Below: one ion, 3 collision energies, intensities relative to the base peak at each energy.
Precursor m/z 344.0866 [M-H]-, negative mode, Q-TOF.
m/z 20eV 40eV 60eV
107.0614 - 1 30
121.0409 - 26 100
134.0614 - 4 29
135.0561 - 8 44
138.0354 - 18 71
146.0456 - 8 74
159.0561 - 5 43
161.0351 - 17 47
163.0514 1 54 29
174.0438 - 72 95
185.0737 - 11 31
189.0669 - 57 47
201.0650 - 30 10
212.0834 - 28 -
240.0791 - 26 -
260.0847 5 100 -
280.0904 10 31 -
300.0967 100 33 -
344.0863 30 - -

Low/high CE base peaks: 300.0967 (C13H13F3N3O2-) / 121.0409 (C6H5N2O-).
Fragments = 300.0967 C13H13F3N3O2-; 280.0904 C13H12F2N3O2-; 212.0834 C12H10N3O-; 189.0669 C10H9N2O2-; 185.0737 C8H10FN2O2-; 174.0438 C9H6N2O2-; 163.0514 C8H7N2O2-; 161.0351 C8H5N2O2-
Formula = C14H14F3N3O4
Smiles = O=C(O)c1ccc(C(=O)NC2CCCN(CC(F)(F)F)C2=O)nc1
